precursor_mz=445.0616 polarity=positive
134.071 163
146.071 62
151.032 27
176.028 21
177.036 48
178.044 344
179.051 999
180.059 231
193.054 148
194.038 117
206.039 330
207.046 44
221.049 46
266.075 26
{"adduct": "[M+H]+", "neutral_mass": "444.0538", "formula": "C17H15F3N4O3S2", "smiles": "FC(F)(F)S(=O)(=O)c1ccc(CNC(=O)c2sc3nnc(C)c(C)c3c2N)cc1", "instrument": "Orbitrap ID-X", "collision_energy": "NCE 60"}
